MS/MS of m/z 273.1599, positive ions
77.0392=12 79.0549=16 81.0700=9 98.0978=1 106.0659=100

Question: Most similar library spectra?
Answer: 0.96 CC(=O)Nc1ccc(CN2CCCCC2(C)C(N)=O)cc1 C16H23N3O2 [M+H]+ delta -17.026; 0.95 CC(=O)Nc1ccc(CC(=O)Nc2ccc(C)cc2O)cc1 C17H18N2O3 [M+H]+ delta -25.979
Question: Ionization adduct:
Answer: [M+H-H2O]+
Question: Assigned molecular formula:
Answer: C16H22N2O3
Question: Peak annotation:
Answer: 106.0659 C7H8N+, 81.0700 C6H9+, 79.0549 C6H7+, 77.0392 C6H5+
Question: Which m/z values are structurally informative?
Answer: 77.0392 = phenyl
Question: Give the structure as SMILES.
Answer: CC(=O)Nc1ccc(CC(=O)NC2CCC(O)CC2)cc1
Question: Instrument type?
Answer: Bruker timsTOF Pro 2
Question: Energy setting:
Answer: 60 eV
Question: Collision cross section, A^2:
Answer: 169.4
